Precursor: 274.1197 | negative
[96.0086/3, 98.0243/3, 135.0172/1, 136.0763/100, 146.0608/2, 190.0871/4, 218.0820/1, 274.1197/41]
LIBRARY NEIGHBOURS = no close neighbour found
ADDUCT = [M-H]-
FORMULA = C14H17N3O3
SMILES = CCc1ccc(O)c(NC(=O)CCc2nc(C)no2)c1
INSTRUMENT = Orbitrap ID-X
COLLISION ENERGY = 20% (normalized)
